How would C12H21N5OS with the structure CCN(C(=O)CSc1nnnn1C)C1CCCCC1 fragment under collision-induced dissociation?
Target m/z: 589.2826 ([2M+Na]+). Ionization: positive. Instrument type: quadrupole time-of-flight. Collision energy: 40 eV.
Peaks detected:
148.1102:23 190.1214:7 222.0930:11 223.1014:15 278.1304:28 306.1367:100
CCS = 243.0
